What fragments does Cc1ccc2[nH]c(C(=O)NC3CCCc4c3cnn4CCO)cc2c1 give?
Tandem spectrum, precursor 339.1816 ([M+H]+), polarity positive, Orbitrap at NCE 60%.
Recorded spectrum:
45.033(6) = C2H5O+
79.054(4)
94.065(15)
106.065(4) = C7H8N+
120.081(6) = C8H10N+
121.076(81) = C7H9N2+
147.092(30) = C9H11N2+
165.102(100) = C9H13N2O+
